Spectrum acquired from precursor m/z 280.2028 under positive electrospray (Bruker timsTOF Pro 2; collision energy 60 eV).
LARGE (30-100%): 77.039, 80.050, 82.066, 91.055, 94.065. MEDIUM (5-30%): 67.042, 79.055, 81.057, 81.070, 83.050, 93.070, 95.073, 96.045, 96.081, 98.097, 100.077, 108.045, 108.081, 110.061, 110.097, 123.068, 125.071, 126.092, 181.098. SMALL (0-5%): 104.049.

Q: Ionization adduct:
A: [M+H]+
Q: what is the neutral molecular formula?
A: C15H25N3O2
Q: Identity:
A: 3-[(3,5-diethyl-1,2-oxazol-4-yl)methyl]-1-(2-methylcyclopentyl)urea
Q: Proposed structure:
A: CCc1noc(CC)c1CNC(=O)NC1CCCC1C
